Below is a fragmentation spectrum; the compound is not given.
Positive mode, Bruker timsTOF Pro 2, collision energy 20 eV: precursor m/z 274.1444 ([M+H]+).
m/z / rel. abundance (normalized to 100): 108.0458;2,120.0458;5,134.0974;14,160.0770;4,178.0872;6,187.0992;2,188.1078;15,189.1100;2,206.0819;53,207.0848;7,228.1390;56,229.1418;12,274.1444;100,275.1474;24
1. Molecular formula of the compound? C16H19NO3
2. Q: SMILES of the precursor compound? CC(C)(C(=O)O)c1ccc(NC(=O)C2CC=CC2)cc1
